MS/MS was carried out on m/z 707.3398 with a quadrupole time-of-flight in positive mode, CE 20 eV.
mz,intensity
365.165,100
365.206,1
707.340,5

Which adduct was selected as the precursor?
[2M+Na]+
Enter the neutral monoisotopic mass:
342.1744
What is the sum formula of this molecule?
C20H23FN2O2
